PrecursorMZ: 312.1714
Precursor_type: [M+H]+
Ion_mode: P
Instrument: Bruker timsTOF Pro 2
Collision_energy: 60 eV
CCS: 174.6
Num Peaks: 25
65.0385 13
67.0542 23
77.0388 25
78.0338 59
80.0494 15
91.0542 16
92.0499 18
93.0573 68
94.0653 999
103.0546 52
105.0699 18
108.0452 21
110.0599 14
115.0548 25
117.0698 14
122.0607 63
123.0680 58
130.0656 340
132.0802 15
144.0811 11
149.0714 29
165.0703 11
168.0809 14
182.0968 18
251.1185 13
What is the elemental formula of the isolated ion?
C18H22N3O2+
Loss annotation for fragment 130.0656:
C9H14N2O2
Key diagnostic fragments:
77.0388 = phenyl
Neutral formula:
C18H21N3O2
Enter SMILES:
CNC(=O)C1Cc2ccccc2CN1Cc1ccn(C)c(=O)c1
